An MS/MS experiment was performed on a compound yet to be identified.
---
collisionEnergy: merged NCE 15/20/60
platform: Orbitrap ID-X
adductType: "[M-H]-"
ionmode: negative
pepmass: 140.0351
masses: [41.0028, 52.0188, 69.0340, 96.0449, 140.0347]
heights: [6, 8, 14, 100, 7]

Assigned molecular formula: C6H7NO3
Annotated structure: CCc1ncoc1C(=O)O
Molecule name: 4-ETHYL-1,3-OXAZOLE-5-CARBOXYLIC ACID
